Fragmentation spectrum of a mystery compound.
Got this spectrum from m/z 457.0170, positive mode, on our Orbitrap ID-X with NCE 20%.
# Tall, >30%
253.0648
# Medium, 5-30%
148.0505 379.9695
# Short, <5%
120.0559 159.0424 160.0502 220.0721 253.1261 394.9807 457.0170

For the [M+H]+ case the neutral comes to 457.0170 - 1.0073 = 456.0097 Da.
Elemental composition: C16H14FIN4O3, +0.6 ppm, RDBE 11.
My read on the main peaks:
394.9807 C14H9FIN4O+, loss of C2H6O2
379.9695 C14H8FIN3O+, loss of C2H7NO2
148.0505 C7H6N3O+, loss of C9H9FINO2
Can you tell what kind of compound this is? Imidazopyridines
So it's O=C(NOCCO)c1ccc2cncn2c1Nc1ccc(I)cc1F, which fits C16H14FIN4O3.
